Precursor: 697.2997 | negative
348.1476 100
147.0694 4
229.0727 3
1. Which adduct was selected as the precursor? [2M-H]-
2. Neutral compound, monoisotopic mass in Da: 349.1539
3. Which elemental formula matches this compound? C19H19N5O2
4. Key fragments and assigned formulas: 348.1476 C19H18N5O2-; 229.0727 C11H9N4O2-; 147.0694 C7H7N4-
5. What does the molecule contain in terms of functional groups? amide, lactam, benzene ring, pyridine, imidazole
6. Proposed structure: c1cccc(CN2CC(C(=O)NCc3nc4cccnc4[nH]3)CC2=O)c1
7. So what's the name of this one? 1-benzyl-N-({3H-imidazo[4,5-b]pyridin-2-yl}methyl)-5-oxopyrrolidine-3-carboxamide
8. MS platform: Bruker timsTOF Pro 2
9. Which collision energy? 40 eV
10. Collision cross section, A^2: 247.8
